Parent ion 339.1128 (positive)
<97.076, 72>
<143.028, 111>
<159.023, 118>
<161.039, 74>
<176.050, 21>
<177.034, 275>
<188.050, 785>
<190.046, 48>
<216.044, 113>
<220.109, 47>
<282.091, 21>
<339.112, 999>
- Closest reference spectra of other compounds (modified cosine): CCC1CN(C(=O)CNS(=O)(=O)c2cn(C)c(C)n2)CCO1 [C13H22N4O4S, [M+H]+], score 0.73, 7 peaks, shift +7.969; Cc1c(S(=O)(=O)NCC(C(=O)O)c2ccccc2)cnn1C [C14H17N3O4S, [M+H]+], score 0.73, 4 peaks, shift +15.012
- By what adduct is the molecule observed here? [M+H]+
- Mass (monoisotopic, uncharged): 338.1049
- Give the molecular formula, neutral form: C14H18N4O4S
- Which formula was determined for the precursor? C14H19N4O4S+
- Name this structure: 2-(1,2-dimethyl-1H-imidazole-4-sulfonamido)-N-(3-methoxyphenyl)acetamide
- Best-matching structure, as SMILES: COc1cccc(NC(=O)CNS(=O)(=O)c2cn(C)c(C)n2)c1
- MS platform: Bruker timsTOF Pro 2
- Energy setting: 20 eV
- CCS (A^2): 180.9
